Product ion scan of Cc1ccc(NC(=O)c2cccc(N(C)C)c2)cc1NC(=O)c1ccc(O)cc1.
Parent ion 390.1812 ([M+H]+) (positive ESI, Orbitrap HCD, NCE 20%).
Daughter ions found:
large (30-100%): [121.0284,270.1605,390.1816]
medium (5-30%): [122.0964,148.0757,372.1707]
small (0-5%): [252.1496,296.1395]
